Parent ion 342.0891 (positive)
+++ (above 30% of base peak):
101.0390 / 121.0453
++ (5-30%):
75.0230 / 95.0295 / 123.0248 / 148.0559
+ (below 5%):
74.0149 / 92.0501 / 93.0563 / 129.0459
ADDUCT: [M+H]+
NEUTRAL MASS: 341.0812
FORMULA: C17H12FN3O4
FRAGMENTS: 148.0559 C9H7FN+, 95.0295 C6H4F+, 75.0230 C6H3+
RDBE: 13
SMILES: O=C(Cc1coc(-c2ccc(F)cc2)n1)Nc1ccc([N+](=O)[O-])cc1
INSTRUMENT: Bruker timsTOF Pro 2
COLLISION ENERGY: 60 eV
CCS: 184.3
